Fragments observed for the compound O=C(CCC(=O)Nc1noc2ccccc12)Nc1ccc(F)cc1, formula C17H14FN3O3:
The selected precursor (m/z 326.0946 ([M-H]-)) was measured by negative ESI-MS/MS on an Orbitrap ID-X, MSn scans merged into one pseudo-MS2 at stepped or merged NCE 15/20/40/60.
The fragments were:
strong: m/z 192.046 [C10H7FNO2-], 164.052 [C9H7FNO-], 133.041 [C7H5N2O-], 110.041 [C6H5FN-]
medium: m/z 162.036, 136.020 [C7H3FNO-], 95.030 [C6H4F-], 90.035 [C6H4N-], 53.003 [C3HO-], 50.003 [C3N-], 41.998 [CNO-], 41.003 [C2HO-]
weak: m/z 149.028, 146.041 [C9H5FN-], 142.030, 136.057 [C8H7FN-], 126.035 [C9H4N-], 116.014 [C7H2NO-], 64.019, 55.019 [C3H3O-]
